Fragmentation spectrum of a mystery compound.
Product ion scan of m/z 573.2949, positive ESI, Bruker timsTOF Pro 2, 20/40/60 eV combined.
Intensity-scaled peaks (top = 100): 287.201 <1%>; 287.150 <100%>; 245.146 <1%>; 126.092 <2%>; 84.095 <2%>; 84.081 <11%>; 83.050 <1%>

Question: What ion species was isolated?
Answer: [2M+H]+
Question: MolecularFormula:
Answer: C15H18N4O2
Question: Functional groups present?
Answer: amide; pyridine; pyrrolidine
Question: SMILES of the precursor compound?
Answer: CC(=O)N1CCC(C)(c2nc(-c3ccc(C)nc3)no2)C1
